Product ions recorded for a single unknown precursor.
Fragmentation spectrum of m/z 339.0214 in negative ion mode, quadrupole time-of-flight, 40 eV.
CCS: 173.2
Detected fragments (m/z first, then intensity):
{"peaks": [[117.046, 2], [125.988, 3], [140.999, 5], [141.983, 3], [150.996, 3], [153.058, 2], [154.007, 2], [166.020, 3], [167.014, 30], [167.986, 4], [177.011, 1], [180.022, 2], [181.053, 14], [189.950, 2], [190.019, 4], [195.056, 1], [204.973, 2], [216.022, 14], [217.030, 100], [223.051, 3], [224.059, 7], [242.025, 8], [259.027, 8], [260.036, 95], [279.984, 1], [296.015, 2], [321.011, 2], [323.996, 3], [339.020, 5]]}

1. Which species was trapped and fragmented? [M-H]-
2. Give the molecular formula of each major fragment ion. 323.996 C13H9ClN2O4S-
3. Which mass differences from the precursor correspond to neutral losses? CH3 (a methyl radical) to 323.996
4. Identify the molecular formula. C14H13ClN2O4S
5. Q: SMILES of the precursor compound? COc1cc(S(=O)(=O)Nc2ccccc2C(N)=O)ccc1Cl
6. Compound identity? 2-(4-chloro-3-methoxybenzenesulfonamido)benzamide
